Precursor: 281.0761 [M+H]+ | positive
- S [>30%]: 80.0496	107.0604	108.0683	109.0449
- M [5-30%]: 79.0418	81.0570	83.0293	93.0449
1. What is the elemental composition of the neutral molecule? C13H13FN2O2S
2. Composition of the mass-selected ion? C13H14FN2O2S+
3. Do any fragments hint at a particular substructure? 109.0449 = fluorobenzyl
4. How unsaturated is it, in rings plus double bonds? 8
5. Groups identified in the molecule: sulfonamide, benzene ring, pyridine, aryl fluoride
6. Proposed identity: 4-fluoro-2-methyl-N-(3-methylpyridin-4-yl)benzene-1-sulfonamide
7. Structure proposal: Cc1cnccc1NS(=O)(=O)c1ccc(F)cc1C
8. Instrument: Bruker timsTOF Pro 2
9. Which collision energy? 60 eV
10. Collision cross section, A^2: 161.6
